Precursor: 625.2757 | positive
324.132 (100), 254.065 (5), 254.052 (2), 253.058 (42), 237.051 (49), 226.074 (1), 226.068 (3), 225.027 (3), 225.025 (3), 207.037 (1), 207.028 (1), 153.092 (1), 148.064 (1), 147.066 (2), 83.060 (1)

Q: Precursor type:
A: [2M+Na]+
Q: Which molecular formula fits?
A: C16H19N3O3
Q: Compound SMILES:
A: C=CCN(C)C(=O)Nc1c(C(=O)OCC)[nH]c2ccccc12
Q: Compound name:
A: ethyl 3-{[methyl(prop-2-en-1-yl)carbamoyl]amino}-1H-indole-2-carboxylate
Q: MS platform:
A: Bruker timsTOF Pro 2
Q: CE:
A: 60 eV
Q: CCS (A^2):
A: 236.6
